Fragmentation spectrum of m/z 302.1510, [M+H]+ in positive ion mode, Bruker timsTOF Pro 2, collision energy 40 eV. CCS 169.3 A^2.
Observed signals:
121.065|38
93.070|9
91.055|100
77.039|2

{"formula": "C16H19N3O3", "smiles": "COc1ccccc1CN(CCO)C(=O)c1ccc(C)nn1", "name": "N-(2-hydroxyethyl)-N-[(2-methoxyphenyl)methyl]-6-methylpyridazine-3-carboxamide"}
